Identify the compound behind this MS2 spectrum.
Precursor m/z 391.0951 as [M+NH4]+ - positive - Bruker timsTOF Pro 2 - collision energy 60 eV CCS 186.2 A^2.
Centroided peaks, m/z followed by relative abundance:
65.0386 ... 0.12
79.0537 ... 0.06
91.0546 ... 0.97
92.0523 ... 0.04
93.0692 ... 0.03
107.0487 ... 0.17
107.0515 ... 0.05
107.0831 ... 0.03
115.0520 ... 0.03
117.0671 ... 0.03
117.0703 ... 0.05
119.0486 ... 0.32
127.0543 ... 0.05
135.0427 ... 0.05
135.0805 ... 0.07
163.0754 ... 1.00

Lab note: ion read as [M+NH4]+, so M = 391.0951 - 18.0338 = 373.0613 Da.
Taking C16H14F3NO4S from the 144 candidates at 10 ppm (+4.6 ppm error, RDBE 9).
Interpretation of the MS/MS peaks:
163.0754 C10H11O2+, loss of C6H7F3N2O2S
119.0486 C8H7O+, loss of C8H11F3N2O3S
107.0487 C7H7O+, loss of C9H11F3N2O3S
91.0546 C7H7+, loss of C9H11F3N2O4S; benzyl/tropylium
65.0386 C5H5+, loss of C11H13F3N2O4S
Fragment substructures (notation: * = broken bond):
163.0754 *C(C)c1ccc2c(c1)OCCO2
The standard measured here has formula C16H14F3NO4S and structure CC(NS(=O)(=O)c1ccc(F)c(F)c1F)c1ccc2c(c1)OCCO2.
